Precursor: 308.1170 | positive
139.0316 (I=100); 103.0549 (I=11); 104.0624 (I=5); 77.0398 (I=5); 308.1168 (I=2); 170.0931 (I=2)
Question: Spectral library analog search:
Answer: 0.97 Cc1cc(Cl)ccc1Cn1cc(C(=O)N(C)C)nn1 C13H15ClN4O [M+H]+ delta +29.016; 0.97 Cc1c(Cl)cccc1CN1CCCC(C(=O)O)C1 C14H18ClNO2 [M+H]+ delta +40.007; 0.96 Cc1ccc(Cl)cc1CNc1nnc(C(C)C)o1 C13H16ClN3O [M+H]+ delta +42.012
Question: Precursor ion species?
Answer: [M+H]+
Question: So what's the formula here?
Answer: C15H18ClN3O2
Question: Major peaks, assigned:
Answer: 139.0316 C8H8Cl+; 104.0624 C8H8+; 103.0549 C8H7+; 77.0398 C6H5+
Question: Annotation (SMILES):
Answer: Cc1cc(Cl)ccc1CN1CCN2C(=O)C(=O)NCC2C1
Question: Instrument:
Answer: Bruker timsTOF Pro 2
Question: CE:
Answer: stepped 20/40/60 eV
Question: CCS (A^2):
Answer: 177.0
